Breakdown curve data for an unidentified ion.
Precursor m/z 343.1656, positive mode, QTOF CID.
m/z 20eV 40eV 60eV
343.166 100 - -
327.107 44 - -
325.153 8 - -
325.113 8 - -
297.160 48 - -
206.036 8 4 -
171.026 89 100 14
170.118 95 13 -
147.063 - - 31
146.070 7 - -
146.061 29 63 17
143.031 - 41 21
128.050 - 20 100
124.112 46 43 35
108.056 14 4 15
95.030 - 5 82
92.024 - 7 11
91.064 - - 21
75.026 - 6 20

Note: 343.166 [C19H23N2O4+] is the top peak at low CE, replaced by 128.050 [C9H6N+] once the energy is high.
1. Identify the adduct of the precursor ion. [M+H]+
2. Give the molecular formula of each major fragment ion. 297.160 C18H21N2O2+, 170.118 C9H16NO2+, 146.061 C9H8NO+, 128.050 C9H6N+, 124.112 C8H14N+, 108.056 C7H8O+, 92.024 C6H4O+
3. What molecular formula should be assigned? C19H22N2O4
4. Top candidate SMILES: O=C(O)C1CC2CCCCC2N1C(=O)C1CC(=O)Nc2ccccc21
